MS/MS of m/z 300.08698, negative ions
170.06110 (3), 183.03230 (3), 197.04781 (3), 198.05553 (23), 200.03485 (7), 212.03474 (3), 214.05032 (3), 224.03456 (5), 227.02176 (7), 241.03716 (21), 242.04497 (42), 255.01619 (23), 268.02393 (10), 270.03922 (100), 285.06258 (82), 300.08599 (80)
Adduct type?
[M-H]-
Formulas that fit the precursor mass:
C10H24NO3PS2 (+2.4 ppm), C16H15NO5 (-2.5 ppm), C9H12FN7O4 (+2.6 ppm), C12H11F4N5 (-2.7 ppm), C9H15N7O3S (-4.8 ppm); 18 CHNOPSFCl formulas within 5 ppm
State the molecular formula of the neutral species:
C16H15NO5
Looking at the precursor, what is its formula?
C16H14NO5-
Major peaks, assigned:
285.06258 C15H11NO5-; 270.03922 C14H8NO5-; 242.04497 C13H8NO4-
What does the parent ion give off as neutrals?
CH3 (a methyl radical) to 285.06258
DBE:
10
Give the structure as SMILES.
COc1cc2c(c(O)c1OC)c(=O)c1cccc(O)c1n2C
Common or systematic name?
1,5-dihydroxy-2,3-dimethoxy-10-methyl-9-acridone
Which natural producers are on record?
Pleiospermium alatum, Glycosmis angustifolia, Glycosmis pentaphylla
Instrument:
Orbitrap ID-X
Energy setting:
NCE 20/30/60 merged
